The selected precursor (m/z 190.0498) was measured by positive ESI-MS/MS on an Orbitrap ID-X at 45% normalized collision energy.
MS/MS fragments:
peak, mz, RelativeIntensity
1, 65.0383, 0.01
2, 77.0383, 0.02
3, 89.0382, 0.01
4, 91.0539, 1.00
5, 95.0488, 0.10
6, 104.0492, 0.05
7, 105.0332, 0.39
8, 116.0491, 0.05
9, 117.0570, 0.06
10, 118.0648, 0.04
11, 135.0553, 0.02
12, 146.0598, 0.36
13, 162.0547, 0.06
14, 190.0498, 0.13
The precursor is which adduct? [M+H]+. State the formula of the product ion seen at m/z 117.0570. C8H7N+. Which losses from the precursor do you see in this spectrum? CO (carbon monoxide) to 162.0547, CO2 (carbon dioxide) to 146.0598. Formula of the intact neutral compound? C10H7NO3. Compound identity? 2-phenyloxazole-5-carboxylic acid. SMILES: O=C(O)c1cnc(-c2ccccc2)o1.
